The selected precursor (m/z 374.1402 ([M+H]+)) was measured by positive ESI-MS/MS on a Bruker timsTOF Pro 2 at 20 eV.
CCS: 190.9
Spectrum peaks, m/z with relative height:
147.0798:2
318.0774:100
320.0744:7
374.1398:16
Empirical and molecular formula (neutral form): C16H19N7O2S
Formula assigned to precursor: C16H20N7O2S+
Resolved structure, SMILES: Cc1nn(C)c2ncc(S(=O)(=O)Nc3nn(C(C)(C)C)cc3C#N)cc12
